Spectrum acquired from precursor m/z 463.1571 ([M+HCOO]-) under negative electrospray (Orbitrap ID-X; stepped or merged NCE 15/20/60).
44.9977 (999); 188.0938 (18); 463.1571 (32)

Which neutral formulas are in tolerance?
C17H17F3N10 (-0.2 ppm), C20H27N4O2PS (-0.8 ppm), C16H24F2N6O3S (-2.3 ppm); 81 CHNOPSFCl formulas within 5 ppm
What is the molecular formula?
C17H17F3N10
Any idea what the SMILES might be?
Cc1nc2ncnn2c(N2CCN(c3ccc4nnc(C(F)(F)F)n4n3)CC2)c1C
